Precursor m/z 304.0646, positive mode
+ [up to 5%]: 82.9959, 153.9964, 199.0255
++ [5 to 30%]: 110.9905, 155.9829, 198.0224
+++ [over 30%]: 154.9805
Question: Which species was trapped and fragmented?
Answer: [M+H]+
Question: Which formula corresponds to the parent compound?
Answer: C15H13NO4S
Question: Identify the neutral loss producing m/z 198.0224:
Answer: C7H6O
Question: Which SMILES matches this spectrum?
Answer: O=C(O)c1ccc(C(=O)N2CCOc3ccccc3C2)s1
Question: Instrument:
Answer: Bruker timsTOF Pro 2
Question: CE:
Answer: 40 eV
Question: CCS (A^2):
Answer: 167.7
